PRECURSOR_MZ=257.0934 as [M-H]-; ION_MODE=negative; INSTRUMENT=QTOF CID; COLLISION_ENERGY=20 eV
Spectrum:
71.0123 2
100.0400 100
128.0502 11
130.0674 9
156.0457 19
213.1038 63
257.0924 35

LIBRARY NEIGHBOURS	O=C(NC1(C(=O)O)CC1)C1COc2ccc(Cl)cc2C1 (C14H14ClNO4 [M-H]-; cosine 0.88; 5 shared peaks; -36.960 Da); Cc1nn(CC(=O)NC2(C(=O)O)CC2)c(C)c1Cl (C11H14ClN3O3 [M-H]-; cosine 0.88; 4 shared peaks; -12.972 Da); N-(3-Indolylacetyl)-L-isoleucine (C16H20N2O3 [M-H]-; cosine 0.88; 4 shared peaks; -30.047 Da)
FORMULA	C14H14N2O3
FRAGMENTS	213.1038 C13H13N2O-; 156.0457 C10H6NO-; 130.0674 C9H8N-; 128.0502 C9H6N-; 100.0400 C4H6NO2-
NEUTRAL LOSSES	CO2 (carbon dioxide) to 213.1038
SMILES	O=C(O)C1CN(C(=O)Cc2c[nH]c3ccccc23)C1
